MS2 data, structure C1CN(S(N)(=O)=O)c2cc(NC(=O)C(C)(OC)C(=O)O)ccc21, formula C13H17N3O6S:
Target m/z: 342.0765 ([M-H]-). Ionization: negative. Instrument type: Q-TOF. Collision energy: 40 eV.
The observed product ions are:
30-100%: 77.965,219.114
5-30%: 78.973,133.077,212.048
0-5%: 61.969,185.072,202.075,203.086
